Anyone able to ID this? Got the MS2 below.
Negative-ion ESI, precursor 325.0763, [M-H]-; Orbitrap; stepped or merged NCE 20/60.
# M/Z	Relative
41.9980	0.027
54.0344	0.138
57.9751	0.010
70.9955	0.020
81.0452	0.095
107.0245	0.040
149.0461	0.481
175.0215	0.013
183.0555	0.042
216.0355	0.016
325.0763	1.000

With [M-H]- as the ion type, we get M = 325.0763 + 1.0073 = 326.0836.
With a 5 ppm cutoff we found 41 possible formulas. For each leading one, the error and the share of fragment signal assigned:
C16H14N4O2S -0.5 ppm, 100%
C8H16ClFN8OS -1.4 ppm, 100%
C13H15FN4O3S -4.0 ppm, 100%
C9H11FN10OS +4.2 ppm, 100%
Candidate C16H14N4O2S preferred (-0.5 ppm, RDBE 12); candidates such as C13H15FN4O3S achieve the same coverage only with more heteroatom kinds.
Assigned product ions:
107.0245 C5H3N2O-, loss of C11H10N2OS
81.0452 C4H5N2-, loss of C12H8N2O2S
Bond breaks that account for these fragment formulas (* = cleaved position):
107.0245 *C(=O)c1ccnn1C
81.0452 *c1ccnn1C
Output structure c1cccc(-c2nc(NC(=O)c3ccnn3C)sc2C(C)=O)c1, formula C16H14N4O2S.
